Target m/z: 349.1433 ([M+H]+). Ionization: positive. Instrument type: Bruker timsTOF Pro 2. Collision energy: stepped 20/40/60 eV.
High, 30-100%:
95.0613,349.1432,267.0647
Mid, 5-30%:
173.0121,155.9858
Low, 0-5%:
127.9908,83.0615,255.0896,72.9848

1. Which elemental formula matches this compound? C17H21ClN4O2
2. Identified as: 5-chloro-6-(cyclohexyloxy)-N-[(5-methyl-1H-imidazol-4-yl)methyl]pyridine-3-carboxamide
3. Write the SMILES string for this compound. Cc1[nH]cnc1CNC(=O)c1cnc(OC2CCCCC2)c(Cl)c1
